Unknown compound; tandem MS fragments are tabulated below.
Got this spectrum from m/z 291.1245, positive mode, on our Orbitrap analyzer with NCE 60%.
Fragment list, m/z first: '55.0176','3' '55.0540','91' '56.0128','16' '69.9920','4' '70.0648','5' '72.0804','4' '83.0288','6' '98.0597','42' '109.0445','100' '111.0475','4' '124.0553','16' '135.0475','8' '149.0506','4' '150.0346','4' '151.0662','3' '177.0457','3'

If [M+H]+ is correct, the neutral compound is 291.1245 - 1.0073 = 290.1172 Da.
15 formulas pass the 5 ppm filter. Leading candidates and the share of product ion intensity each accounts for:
C9H16ClFN8 +0.6 ppm, 77%
C13H19FO6 +2.3 ppm, 64%
C14H15FN4O2 -2.3 ppm, 100%
C6H17ClF2N8O -3.3 ppm, 72%
Peak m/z 98.0597 is consistent with C5H8NO+, a subformula of C14H15FN4O2 but not of C9H16ClFN8.
C14H15FN4O2 explains the most fragment signal, so it is taken as the formula (-2.3 ppm, 9 rings plus double bonds).
Fragment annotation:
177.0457 C9H6FN2O+, loss of C5H10N2O
151.0662 C8H8FN2+, loss of C6H8N2O2
149.0506 C8H6FN2+, loss of C6H10N2O2
109.0445 C7H6F+, loss of C7H10N4O2; fluorobenzyl
98.0597 C5H8NO+, loss of C9H8FN3O
72.0804 C4H10N+, loss of C10H6FN3O2
70.0648 C4H8N+, loss of C10H8FN3O2; pyrrolinium (proline/pyrrolidine immonium)
56.0128 C2H2NO+, loss of C12H14FN3O
55.0540 C4H7+, loss of C10H9FN4O2
Product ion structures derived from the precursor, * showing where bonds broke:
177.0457 *c1nc(Cc2ccc(F)cc2)no1
109.0445 *Cc1ccc(F)cc1
98.0597 *C(=O)N1CCCC1
72.0804 *N1CCCC1
It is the C14H15FN4O2 compound drawn as O=C(Nc1nc(Cc2ccc(F)cc2)no1)N1CCCC1.
